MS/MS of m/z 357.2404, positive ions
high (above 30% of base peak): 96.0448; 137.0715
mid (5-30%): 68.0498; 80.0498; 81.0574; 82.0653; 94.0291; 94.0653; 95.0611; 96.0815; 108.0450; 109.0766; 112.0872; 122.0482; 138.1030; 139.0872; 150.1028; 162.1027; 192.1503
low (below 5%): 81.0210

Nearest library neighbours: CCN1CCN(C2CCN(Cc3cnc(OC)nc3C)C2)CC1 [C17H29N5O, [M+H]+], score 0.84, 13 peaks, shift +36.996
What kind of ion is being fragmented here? [M+H]+
Molecular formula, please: C19H28N6O
Annotate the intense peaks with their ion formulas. 192.1503 C11H18N3+; 139.0872 C7H11N2O+; 137.0715 C7H9N2O+; 112.0872 C5H10N3+; 109.0766 C6H9N2+; 95.0611 C5H7N2+; 94.0653 C6H8N+; 94.0291 C5H4NO+
SMILES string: C1CC1C1CN(Cc2cnc(OC)nc2C)CC1c1nc(C(C)C)n[nH]1
MS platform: Bruker timsTOF Pro 2
CE: 60 eV
Collision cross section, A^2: 189.6
